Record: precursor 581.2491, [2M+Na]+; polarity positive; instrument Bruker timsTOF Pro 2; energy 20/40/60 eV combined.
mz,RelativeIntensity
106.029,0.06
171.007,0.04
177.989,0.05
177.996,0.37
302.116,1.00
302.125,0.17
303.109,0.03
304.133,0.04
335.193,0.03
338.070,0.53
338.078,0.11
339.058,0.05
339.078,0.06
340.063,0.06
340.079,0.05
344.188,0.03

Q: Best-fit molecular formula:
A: C15H21NO2S
Q: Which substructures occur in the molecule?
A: amide, thiophene
Q: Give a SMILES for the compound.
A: CC(NC(=O)C1CC1c1ccsc1)C1CCOCC1
